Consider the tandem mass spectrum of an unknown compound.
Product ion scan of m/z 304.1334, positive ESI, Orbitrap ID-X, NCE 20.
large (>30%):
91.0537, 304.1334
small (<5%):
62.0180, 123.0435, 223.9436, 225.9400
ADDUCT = [M+H]+
FORMULA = C20H17NO2
SMILES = O=C1CCCc2c1c1ccccc1c(=O)n2Cc1ccccc1
NAME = 5-benzyl-3,4-dihydro-1,6(2H,5H)-phenanthridinedione
